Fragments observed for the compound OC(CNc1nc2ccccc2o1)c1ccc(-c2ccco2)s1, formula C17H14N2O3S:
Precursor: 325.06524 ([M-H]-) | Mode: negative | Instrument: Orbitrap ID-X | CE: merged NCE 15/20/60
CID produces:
High, over 30%: m/z 175.04984 [C9H7N2O2-]; 132.03183 [C7H4N2O-]
Mid, 5 to 30%: m/z 118.02891 [C7H4NO-]; 56.97977; 325.06313 [C17H13N2O3S-]; 149.00548 [C8H5OS-]
Low, up to 5%: m/z 65.99782; 134.02372
